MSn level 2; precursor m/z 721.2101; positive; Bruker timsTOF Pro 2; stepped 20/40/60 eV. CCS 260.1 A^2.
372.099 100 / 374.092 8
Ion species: [2M+Na]+
Neutral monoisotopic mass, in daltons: 349.1096
Formula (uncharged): C16H19N3O4S
Precursor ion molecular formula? C32H38N6NaO8S2+
